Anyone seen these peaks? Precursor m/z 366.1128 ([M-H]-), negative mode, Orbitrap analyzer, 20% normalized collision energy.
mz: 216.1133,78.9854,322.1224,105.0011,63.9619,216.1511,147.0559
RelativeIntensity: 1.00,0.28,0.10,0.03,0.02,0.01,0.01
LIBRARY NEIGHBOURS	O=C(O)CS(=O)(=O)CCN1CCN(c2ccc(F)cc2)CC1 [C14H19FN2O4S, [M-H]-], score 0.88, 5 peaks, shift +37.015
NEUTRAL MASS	367.1202
FORMULA	C16H21N3O5S
FRAGMENTS	322.1224 C15H20N3O3S-; 216.1133 C12H14N3O-; 78.9854 CH3O2S-
NEUTRAL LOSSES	CO2 (carbon dioxide) to 322.1224
SMILES	Cc1ccc2oc(N3CCN(CCS(=O)(=O)CC(=O)O)CC3)nc2c1
